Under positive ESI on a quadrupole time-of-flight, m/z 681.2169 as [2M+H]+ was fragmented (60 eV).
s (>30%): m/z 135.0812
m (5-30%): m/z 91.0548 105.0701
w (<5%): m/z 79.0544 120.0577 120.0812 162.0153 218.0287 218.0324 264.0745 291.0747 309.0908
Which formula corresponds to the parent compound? C16H15F3N2O3
Suggested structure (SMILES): COCc1ccc(CNC(=O)c2ccc(C(F)(F)F)c(=O)[nH]2)cc1
